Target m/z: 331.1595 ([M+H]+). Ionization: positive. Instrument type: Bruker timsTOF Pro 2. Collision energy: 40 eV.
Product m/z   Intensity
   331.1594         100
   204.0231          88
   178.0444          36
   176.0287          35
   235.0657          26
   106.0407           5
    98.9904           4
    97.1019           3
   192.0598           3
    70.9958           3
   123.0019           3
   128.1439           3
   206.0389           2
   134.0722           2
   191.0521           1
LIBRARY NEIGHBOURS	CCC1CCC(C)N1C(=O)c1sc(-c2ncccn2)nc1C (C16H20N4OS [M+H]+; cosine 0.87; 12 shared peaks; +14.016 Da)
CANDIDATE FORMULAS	C17H22N4OS (+2.4 ppm), C22H19FN2 (-3.0 ppm), C12H28FN2O3PS (-6.1 ppm); 46 CHNOPSFCl formulas within 10 ppm
FORMULA	C17H22N4OS
SMILES	C1CCCCC1CN(C)C(=O)c1sc(-c2ncccn2)nc1C
